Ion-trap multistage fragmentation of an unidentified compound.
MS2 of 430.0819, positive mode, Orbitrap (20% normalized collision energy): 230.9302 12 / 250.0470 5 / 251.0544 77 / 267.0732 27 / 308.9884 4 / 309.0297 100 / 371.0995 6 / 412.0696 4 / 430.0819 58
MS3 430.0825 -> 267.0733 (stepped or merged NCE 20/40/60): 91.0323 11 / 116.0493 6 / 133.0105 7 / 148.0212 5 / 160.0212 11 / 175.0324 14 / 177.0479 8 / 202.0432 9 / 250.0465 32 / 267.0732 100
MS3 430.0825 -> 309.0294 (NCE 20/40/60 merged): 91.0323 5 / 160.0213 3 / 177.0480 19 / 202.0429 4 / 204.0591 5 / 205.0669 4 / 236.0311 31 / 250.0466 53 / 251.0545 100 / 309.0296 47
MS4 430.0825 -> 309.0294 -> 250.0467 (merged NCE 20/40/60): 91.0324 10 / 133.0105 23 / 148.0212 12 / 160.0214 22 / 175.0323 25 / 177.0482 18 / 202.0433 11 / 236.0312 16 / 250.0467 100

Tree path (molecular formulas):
C19H20N5OS3+ -(C8H5NOS)-> C11H15N4S2+
C19H20N5OS3+ -(C7H7NO)-> C12H13N4S3+ -(CHNS)-> C11H12N3S2+
ADDUCT: [M+H]+
FORMULA: C19H19N5OS3
SMILES: CSc1nc(NNC(=S)NC(=O)c2ccccc2)c2c3c(sc2n1)CCCC3
